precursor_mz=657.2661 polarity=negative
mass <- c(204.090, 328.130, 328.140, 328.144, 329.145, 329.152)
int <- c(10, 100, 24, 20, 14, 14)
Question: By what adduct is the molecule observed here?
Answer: [2M-H]-
Question: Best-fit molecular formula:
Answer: C17H19N3O4
Question: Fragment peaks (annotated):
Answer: 328.130 C17H18N3O4-
Question: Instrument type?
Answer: Bruker timsTOF Pro 2
Question: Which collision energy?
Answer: 40 eV
Question: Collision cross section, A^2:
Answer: 272.2
